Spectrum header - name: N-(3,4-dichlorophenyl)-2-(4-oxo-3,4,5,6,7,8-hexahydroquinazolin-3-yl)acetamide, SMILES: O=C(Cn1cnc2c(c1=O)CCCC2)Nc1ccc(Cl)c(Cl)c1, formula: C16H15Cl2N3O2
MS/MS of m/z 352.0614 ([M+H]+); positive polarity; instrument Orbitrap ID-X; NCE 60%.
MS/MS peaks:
[79.054, 5 / 95.060, 10 / 96.081, 7 / 123.055, 4 / 123.092, 3 / 124.076, 9 / 135.092, 6 / 139.018, 2 / 151.087, 100 / 163.087, 4 / 167.013, 5 / 173.987, 7]
